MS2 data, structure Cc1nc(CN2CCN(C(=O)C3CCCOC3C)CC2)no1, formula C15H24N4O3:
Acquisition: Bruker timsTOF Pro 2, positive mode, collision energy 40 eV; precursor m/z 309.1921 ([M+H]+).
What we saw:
70.029=2 "C3H4NO+"|70.065=7 "C4H8N+"|79.054=4 "C6H7+"|81.070=8 "C6H9+"|84.068=3 "C4H8N2+"|97.076=5 "C5H9N2+"|99.081=33 "C6H11O+"|99.092=100 "C5H11N2+"|125.071=14 "C6H9N2O+"|127.087=4 "C6H11N2O+"|167.093=11 "C7H11N4O+"|183.125=10 "C8H15N4O+"
Collision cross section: 173.3
